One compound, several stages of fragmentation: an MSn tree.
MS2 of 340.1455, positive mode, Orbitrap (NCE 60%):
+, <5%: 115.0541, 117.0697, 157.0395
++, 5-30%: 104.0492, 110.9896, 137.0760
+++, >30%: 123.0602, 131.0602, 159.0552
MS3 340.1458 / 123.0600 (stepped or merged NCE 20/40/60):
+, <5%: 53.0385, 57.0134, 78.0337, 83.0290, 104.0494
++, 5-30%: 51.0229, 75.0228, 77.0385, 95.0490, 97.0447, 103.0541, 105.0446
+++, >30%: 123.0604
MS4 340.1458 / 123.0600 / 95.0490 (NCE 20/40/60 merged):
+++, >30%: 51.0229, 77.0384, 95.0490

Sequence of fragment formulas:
C19H19FN3O2+, minus C11H11N3O2 gives C8H8F+
ADDUCT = [M+H]+
FORMULA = C19H18FN3O2
SMILES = Cc1cc(CCC(=O)NCc2nccnc2-c2ccoc2)ccc1F
